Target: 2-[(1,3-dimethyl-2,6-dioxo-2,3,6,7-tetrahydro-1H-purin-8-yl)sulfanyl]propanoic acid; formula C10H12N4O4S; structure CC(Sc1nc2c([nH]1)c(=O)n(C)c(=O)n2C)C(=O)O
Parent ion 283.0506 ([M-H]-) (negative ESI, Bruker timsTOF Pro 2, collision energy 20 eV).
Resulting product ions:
239.061 999 C9H11N4O2S-
211.030 895 C7H7N4O2S-
210.022 689
195.053 138
179.058 113 C7H7N4O2-
283.051 105 C10H11N4O4S-
Collision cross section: 159.4
